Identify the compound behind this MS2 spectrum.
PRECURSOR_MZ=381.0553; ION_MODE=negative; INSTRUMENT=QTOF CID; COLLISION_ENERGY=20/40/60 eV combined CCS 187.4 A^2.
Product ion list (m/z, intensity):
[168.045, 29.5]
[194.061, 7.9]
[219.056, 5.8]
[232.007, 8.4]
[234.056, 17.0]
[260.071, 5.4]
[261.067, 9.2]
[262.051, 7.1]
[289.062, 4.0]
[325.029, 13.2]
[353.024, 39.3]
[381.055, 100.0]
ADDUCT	[M-H]-
FORMULA	C19H14N2O5S
GROUPS	lactam; aniline nitrogen; sulfonamide; benzene ring
SMILES	O=C1Nc2ccc(S(=O)(=O)Nc3ccc4c(c3)OCCO4)c3cccc1c23
